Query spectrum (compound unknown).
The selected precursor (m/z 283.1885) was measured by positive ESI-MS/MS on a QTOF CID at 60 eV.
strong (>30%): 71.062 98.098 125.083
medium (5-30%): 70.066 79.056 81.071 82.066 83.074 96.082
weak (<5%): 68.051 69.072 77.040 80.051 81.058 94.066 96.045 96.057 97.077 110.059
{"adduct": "[M+H]+", "formula": "C12H22N6O2", "smiles": "CN(C)c1nnc(CNC(=O)N2CCCC(C)(O)C2)[nH]1"}
